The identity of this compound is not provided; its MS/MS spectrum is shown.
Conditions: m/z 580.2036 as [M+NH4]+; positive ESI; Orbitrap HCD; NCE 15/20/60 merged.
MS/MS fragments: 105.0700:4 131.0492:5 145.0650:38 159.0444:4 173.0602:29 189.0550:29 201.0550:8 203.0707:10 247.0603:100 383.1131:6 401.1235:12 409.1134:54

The [M+NH4]+ assignment implies a neutral mass of 580.2036 - 18.0338 = 562.1698 Da.
Note: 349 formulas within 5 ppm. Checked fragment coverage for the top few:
C26H28F2N4O6S 0.0 ppm, 100%
C28H26N4O9 -0.4 ppm, 100%
C28H34O8S2 +0.5 ppm, 100%
C27H30O13 +2.0 ppm, 100%
Candidate C27H30O13 preferred (+2.0 ppm, RDBE 13); candidates such as C28H26N4O9 achieve the same coverage only with more heteroatom kinds.
Main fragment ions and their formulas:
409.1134 C19H21O10+, loss of C8H13NO3
247.0603 C13H11O5+, loss of C14H23NO8
189.0550 C11H9O3+, loss of C16H25NO10
173.0602 C11H9O2+, loss of C16H25NO11
145.0650 C10H9O+, loss of C17H25NO12
Fragments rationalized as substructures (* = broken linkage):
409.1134 *C1c2cc3c(c(OC4OC(CO)C(O)C(O)C4O)c2CC2COC(=O)C21)OCO3
247.0603 *Oc1c2c(cc3c1OCO3)C(*)C1C(=O)OCC1C2
NP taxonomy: Shikimates and Phenylpropanoids > Lignans > Arylnaphthalene and aryltetralin lignans
Where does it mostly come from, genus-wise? Podophyllum
The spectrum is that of alpha-peltatin-beta-D-glucoside, C27H30O13, SMILES COc1cc(C2c3cc4c(c(OC5OC(CO)C(O)C(O)C5O)c3CC3COC(=O)C32)OCO4)cc(OC)c1O.
